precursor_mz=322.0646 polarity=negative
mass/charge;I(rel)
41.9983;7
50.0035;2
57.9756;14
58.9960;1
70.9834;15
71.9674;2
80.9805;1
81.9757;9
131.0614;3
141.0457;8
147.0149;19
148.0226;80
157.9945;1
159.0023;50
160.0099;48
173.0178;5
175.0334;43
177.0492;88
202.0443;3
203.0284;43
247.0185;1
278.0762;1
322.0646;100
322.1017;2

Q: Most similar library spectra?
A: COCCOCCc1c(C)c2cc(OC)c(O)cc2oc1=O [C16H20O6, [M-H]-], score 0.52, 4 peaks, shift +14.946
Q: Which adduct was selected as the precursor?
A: [M-H]-
Q: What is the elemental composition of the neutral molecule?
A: C17H13N3O2S
Q: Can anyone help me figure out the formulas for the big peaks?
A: 41.9983 CNO-
Q: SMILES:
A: n1c(C)cc(C)c2c1sc1c(=O)n(-c3ccccc3)c(=O)[nH]c12
Q: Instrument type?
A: Orbitrap ID-X, MSn scans merged into one pseudo-MS2
Q: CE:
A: merged NCE 20/40/45/60
